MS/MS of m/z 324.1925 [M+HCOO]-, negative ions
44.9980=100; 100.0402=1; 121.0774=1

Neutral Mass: 279.1947
Formula: C15H25N3O2
Groups: amide; alcohol; pyrrolidine; pyrazole
Smiles: CCC1CN(C(=O)CC(C)c2c(C)n[nH]c2C)CC1O
Instrument: Orbitrap ID-X
Collision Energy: NCE 60
